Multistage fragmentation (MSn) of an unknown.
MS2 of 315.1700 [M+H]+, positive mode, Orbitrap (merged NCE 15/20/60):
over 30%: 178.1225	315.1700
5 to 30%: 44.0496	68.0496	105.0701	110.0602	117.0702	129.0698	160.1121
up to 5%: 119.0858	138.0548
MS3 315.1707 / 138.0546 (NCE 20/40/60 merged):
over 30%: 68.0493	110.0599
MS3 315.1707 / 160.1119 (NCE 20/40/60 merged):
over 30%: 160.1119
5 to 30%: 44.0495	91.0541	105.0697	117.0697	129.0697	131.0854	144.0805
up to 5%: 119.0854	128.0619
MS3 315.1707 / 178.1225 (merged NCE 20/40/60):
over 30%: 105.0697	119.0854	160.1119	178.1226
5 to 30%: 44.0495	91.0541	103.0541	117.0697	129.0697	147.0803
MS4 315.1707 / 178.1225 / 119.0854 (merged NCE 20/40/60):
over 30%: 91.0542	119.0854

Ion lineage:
C18H23N2O3+, minus C11H15NO gives C7H8NO2+
C18H23N2O3+, minus C7H9NO3 gives C11H14N+
C18H23N2O3+, minus C7H7NO2 gives C11H16NO+, minus C2H5NO gives C9H11+
1. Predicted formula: C18H22N2O3
2. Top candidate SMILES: Cc1noc(C)c1CC(=O)N(C)CC1Cc2ccccc2CO1
